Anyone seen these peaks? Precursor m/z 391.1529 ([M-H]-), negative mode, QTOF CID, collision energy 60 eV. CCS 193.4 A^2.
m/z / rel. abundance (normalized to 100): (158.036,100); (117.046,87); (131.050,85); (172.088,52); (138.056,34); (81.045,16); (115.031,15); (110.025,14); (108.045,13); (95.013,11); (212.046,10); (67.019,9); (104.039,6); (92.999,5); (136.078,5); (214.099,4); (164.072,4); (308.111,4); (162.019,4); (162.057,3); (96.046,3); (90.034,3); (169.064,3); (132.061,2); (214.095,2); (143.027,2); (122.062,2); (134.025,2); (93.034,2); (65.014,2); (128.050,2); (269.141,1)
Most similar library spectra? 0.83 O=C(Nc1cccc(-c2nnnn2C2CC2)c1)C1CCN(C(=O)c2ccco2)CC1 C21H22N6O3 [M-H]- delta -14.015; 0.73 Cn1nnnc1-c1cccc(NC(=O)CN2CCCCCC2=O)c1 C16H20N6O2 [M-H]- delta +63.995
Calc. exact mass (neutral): 392.1597
Formula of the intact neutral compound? C20H20N6O3
Which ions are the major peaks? 138.056 C7H8NO2-, 131.050 C9H7O-, 81.045 C4H5N2-
Best-matching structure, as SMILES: C1CCN(C(=O)c2ccco2)C1C(=O)Nc1cccc(-c2nnnn2C2CC2)c1
Record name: (2S)-N-[3-(1-cyclopropyl-1H-1,2,3,4-tetrazol-5-yl)phenyl]-1-(furan-2-carbonyl)pyrrolidine-2-carboxamide
